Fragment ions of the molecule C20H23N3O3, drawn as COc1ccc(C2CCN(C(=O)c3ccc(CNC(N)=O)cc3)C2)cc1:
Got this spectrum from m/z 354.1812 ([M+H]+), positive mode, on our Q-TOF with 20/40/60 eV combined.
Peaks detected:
{"peakList": [[89.0391, 6, "C7H5+"], [90.0465, 5, "C7H6+"], [91.0546, 21, "C7H7+"], [118.0419, 8], [119.0493, 5, "C8H7O+"], [121.0653, 8, "C8H9O+"], [132.0456, 10, "C8H6NO+"], [146.0606, 8, "C9H8NO+"], [147.0775, 4], [160.0402, 26, "C9H6NO2+"], [161.0968, 5, "C11H13O+"], [177.0665, 20, "C9H9N2O2+"], [266.1546, 12, "C18H20NO+"], [294.1494, 12, "C19H20NO2+"], [337.1553, 24, "C20H21N2O3+"], [354.1822, 100, "C20H24N3O3+"]]}
CCS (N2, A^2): 194.7
